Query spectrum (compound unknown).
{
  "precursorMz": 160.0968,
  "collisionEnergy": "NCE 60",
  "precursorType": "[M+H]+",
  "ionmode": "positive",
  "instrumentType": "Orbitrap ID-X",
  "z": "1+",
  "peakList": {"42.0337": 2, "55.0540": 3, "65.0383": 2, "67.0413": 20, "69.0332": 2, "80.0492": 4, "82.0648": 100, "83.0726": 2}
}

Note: [M+H]+ assumed; M = 160.0968 - 1.0073 = 159.0895 Da.
No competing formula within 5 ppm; C7H13NO3 fits at -0.1 ppm with RDBE 2.
Major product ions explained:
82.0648 C5H8N+, loss of C2H6O3
80.0492 C5H6N+, loss of C2H8O3
67.0413 C4H5N+, loss of C3H9O3
55.0540 C4H7+, loss of C3H7NO3
These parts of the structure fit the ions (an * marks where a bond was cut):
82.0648 *C1CC(*)N(C)C1
80.0492 *C1CC(*)N(C)C1
Confirmed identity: (2S,4S)-4-Methoxy-1-methylpyrrolidine-2-carboxylic acid, C7H13NO3, COC1CC(C(=O)O)N(C)C1
Biosynthetic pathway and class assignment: Alkaloids / Ornithine alkaloids
